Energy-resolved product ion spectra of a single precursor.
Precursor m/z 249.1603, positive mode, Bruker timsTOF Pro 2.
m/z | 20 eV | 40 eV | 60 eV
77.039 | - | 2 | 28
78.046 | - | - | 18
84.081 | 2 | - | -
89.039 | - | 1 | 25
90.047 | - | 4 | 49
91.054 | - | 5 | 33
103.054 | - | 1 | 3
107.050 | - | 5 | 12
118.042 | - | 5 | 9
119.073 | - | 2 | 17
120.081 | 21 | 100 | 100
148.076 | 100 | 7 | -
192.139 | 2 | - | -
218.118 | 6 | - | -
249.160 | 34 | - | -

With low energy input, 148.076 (C9H10NO+) is the prominent product ion; with high energy input, 120.081 (C8H10N+) is.
Question: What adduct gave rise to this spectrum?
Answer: [M+H]+
Question: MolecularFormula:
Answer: C14H20N2O2
Question: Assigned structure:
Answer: CNC(=O)c1ccc(CN(C)C(=O)C(C)C)cc1
